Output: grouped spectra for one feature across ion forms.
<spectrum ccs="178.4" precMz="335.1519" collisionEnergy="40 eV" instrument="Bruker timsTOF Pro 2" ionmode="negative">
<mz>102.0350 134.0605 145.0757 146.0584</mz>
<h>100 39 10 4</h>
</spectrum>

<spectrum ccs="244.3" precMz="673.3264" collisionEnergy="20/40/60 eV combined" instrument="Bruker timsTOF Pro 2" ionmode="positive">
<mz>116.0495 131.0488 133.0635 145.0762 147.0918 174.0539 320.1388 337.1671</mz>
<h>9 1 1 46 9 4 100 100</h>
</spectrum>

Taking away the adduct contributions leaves 336.1592 from 335.1519 as [M-H]-; 336.1596 from 673.3264 as [2M+H]+.
1. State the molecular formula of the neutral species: C19H20N4O2
2. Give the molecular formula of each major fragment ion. from the [M-H]- precursor, 145.0757 C9H9N2-, 134.0605 C8H8NO-, 102.0350 C7H4N-
3. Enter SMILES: CN(Cc1cccc(C#N)c1)C(=O)NCCc1cccc(C(N)=O)c1
